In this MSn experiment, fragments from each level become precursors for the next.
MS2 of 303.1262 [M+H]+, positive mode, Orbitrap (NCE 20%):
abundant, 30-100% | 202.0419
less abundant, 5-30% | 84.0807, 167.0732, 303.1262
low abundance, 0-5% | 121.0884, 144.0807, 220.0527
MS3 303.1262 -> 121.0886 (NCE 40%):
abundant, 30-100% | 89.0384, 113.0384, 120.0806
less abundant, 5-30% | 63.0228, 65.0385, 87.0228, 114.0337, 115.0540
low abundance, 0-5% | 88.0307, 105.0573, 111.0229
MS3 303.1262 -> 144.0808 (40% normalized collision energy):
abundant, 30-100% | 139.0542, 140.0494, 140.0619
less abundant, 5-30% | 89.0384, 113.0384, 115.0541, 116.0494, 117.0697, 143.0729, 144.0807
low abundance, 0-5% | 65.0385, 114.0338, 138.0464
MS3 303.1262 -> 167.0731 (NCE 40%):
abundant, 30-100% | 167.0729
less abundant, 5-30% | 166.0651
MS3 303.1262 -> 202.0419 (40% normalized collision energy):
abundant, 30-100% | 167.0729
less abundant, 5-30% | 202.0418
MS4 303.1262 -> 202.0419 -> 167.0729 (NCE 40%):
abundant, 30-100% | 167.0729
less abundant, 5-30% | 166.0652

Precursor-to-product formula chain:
C17H20ClN2O+ -(C9H9ClNO)-> C8H11N+
C17H20ClN2O+ -(C7H10ClNO)-> C10H10N+
C17H20ClN2O+ -(C5H11ClNO)-> C12H9N+
C17H20ClN2O+ -(C5H11NO)-> C12H9ClN+ -(Cl)-> C12H9N+
FORMULA	C17H19ClN2O
SMILES	Clc1ccc(C(OC2CCNCC2)c2ccccn2)cc1
